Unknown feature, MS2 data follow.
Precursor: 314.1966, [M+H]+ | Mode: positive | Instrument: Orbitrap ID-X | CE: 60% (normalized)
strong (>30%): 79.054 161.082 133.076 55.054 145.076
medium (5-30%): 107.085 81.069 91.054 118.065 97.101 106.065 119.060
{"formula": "C17H23N5O", "smiles": "n1nnc(CNC(=O)CCC2CCCC2)n1-c1ccc(C)cc1"}
